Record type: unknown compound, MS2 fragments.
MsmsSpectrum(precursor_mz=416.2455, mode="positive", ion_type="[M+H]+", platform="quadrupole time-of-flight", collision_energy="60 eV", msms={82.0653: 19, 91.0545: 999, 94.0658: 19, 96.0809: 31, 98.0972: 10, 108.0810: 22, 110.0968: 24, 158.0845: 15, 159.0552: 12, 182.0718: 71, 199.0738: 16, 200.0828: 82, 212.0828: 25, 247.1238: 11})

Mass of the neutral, [M+H]+ basis: 416.2455 - 1.0073 = 415.2382 Da
Considering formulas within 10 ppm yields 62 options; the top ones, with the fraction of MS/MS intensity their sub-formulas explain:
C22H30FN5O2 -0.3 ppm, 99%
C23H34N3O2P -1.5 ppm, 99%
C25H29N5O +2.4 ppm, 100%
Taking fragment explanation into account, C25H29N5O ranks highest (+2.4 ppm; RDBE 14).
Fragment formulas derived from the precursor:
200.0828 C11H10N3O+, loss of C14H20N2
182.0718 C11H8N3+, loss of C14H22N2O
96.0809 C6H10N+, loss of C19H20N4O
91.0545 C7H7+, loss of C18H23N5O; benzyl/tropylium
Taken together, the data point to Cn1cc(NC(=O)N2CCC3(CCN(Cc4ccccc4)C3)C2)c(-c2ccccc2)n1 (C25H29N5O).
